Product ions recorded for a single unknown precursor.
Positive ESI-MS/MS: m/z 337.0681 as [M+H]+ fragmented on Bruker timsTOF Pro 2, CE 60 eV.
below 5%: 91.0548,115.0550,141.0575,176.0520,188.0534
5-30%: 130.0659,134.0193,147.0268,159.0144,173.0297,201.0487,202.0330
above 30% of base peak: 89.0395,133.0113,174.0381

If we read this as [M+H]+, the neutral should be 337.0681 - 1.0073 = 336.0608 Da.
113 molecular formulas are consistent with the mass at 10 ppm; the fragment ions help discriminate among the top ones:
C8H13F4N4O4P -0.7 ppm, 100%
C13H10F2N6OS +1.0 ppm, 100%
C15H16N2O3S2 +1.8 ppm, 100%
C12H9FN6O5 -3.0 ppm, 100%
Fragment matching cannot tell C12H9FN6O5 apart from C15H16N2O3S2; the correct formula is C15H16N2O3S2 (+1.8 ppm, RDBE 9).
Product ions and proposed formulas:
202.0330 C11H8NOS+, loss of C4H9NO2S
201.0487 C11H9N2S+, loss of C4H8O3S
176.0520 C10H10NS+, loss of C5H7NO3S
174.0381 C10H8NS+, loss of C5H9NO3S
130.0659 C9H8N+, loss of C6H9NO3S2
89.0395 C7H5+, loss of C8H12N2O3S2
Structural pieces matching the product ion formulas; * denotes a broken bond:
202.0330 *C(=O)c1ccc(-c2csc(C)n2)cc1
176.0520 *c1ccc(-c2csc(C)n2)cc1
174.0381 *c1ccc(-c2csc(C)n2)cc1
Best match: Cc1nc(-c2ccc(C(=O)N(C)C3CS(=O)(=O)C3)cc2)cs1 [C15H16N2O3S2]
